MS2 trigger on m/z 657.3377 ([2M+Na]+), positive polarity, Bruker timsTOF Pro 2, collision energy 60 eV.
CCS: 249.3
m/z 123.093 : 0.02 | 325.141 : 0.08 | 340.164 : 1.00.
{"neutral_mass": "317.1739", "formula": "C17H23N3O3", "precursor_ion": "C34H46N6NaO6+", "fragments": "340.164 C17H23N3NaO3+", "smiles": "COc1cccn2ncc(C(=O)NC(C)(C)C3CCCCO3)c12"}
